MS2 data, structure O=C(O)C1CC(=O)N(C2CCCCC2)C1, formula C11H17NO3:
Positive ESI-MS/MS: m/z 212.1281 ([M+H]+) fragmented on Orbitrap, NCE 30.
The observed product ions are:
* 55.0539[12.2] = C4H7+
* 83.0851[18.1] = C6H11+
* 84.0439[17.7] = C4H6NO+
* 112.0389[2.4] = C5H6NO2+
* 130.0494[100.0] = C5H8NO3+
* 212.1280[13.3] = C11H18NO3+
